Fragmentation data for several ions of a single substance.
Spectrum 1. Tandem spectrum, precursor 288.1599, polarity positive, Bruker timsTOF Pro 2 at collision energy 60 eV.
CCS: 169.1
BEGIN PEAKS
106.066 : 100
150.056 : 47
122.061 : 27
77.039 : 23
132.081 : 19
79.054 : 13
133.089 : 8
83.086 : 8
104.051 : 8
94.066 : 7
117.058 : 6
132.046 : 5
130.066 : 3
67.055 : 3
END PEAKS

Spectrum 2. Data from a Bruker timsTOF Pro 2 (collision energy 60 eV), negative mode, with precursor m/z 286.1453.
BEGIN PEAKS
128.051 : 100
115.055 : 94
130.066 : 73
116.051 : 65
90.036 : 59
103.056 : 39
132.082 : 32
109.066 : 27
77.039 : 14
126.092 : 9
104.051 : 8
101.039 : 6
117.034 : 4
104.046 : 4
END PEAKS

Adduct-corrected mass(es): 287.1526 from 288.1599 as [M+H]+, 287.1526 from 286.1453 as [M-H]-.
Molecular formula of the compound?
C17H21NO3
Key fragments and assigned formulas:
from the [M+H]+ precursor, 150.056 C8H8NO2+, 132.081 C9H10N+, 122.061 C7H8NO+, 106.066 C7H8N+, 77.039 C6H5+
Translate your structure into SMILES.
O=C(O)c1cccc2c1CCCN2C(=O)CC1CCCC1
